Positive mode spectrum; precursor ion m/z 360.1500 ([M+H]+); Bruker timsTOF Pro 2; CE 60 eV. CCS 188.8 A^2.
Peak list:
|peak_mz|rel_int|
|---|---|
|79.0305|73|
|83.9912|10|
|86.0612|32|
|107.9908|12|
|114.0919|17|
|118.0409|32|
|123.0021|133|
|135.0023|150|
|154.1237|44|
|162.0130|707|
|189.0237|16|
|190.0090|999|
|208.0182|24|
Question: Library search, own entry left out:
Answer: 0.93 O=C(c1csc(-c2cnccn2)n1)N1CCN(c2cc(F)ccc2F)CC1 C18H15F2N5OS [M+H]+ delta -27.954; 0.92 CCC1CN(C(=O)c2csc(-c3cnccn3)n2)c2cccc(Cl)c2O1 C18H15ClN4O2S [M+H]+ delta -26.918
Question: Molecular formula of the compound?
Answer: C17H21N5O2S
Question: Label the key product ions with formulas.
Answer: 162.0130 C7H4N3S+; 154.1237 C9H16NO+; 135.0023 C6H3N2S+; 123.0021 C5H3N2S+; 86.0612 C4H8NO+; 79.0305 C4H3N2+
Question: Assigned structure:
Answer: CC1C(N2CCOCC2)CCN1C(=O)c1csc(-c2cnccn2)n1
